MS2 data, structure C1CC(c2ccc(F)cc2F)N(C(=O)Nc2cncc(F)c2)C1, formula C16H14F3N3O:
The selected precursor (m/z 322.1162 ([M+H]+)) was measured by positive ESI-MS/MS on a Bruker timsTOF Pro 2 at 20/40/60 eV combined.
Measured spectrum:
84.025 3
96.025 5
127.036 22 C7H5F2+
139.031 100 C6H4FN2O+
167.067 21 C10H9F2+
184.094 22 C10H12F2N+
322.117 19 C16H15F3N3O+
Collision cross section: 172.9
